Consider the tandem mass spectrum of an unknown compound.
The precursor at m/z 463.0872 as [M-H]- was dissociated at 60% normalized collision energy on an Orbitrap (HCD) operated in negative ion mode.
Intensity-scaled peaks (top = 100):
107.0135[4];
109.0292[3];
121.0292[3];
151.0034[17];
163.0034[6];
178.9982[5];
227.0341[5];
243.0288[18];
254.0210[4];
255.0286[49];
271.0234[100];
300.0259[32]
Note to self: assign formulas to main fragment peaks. 300.0259 C15H8O7-, 271.0234 C14H7O6-, 255.0286 C14H7O5-, 254.0210 C14H6O5-, 163.0034 C8H3O4-, 151.0034 C7H3O4-, 109.0292 C6H5O2-, 107.0135 C6H3O2-
Determine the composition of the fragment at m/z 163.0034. C8H3O4-
Neutral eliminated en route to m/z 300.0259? C6H11O5
Neutral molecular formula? C21H20O12
Determine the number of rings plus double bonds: 12
Structure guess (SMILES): O=c1c(OC2OC(CO)C(O)C(O)C2O)c(-c2ccc(O)c(O)c2)oc2cc(O)cc(O)c12
Which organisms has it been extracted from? Hypericum perforatum, Malus pumila, Malus domestica and 1007 more
